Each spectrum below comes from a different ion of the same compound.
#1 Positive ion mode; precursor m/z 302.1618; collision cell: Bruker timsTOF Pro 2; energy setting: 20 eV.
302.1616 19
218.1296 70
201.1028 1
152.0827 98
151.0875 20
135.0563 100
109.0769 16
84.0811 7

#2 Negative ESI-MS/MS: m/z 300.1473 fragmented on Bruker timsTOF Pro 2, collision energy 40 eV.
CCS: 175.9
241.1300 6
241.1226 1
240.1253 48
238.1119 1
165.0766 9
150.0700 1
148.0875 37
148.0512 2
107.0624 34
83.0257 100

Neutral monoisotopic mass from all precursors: 301.1545 from 302.1618 as [M+H]+, 301.1546 from 300.1473 as [M-H]-.
{"formula": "C15H19N5O2", "fragments": "from the [M-H]- precursor, 240.1253 C13H14N5-, 148.0875 C8H10N3-, 107.0624 C6H7N2-, 83.0257 C3H3N2O-", "smiles": "Cc1nc(C2(NC(=O)c3cc(C4CC4)[nH]n3)CCCC2)no1", "name": "5-cyclopropyl-N-[1-(5-methyl-1,2,4-oxadiazol-3-yl)cyclopentyl]-1H-pyrazole-3-carboxamide"}
